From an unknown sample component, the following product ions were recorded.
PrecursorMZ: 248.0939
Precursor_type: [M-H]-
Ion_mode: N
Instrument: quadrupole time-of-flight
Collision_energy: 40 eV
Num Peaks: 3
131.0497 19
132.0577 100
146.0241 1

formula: C13H15NO4
smiles: c1cc(C2C(C(=O)O)CC(=O)N2C)ccc1OC
